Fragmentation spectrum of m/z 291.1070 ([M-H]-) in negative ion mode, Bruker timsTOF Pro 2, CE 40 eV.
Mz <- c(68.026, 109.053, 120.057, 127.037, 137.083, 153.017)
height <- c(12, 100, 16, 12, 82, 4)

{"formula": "C14H14F2N4O", "groups": "amide, benzene ring, aryl fluoride", "smiles": "C(C(=O)NC1(c2nnc[nH]2)CCC1)c1cccc(F)c1F", "name": "2-(2,3-difluorophenyl)-N-[1-(4H-1,2,4-triazol-3-yl)cyclobutyl]acetamide"}
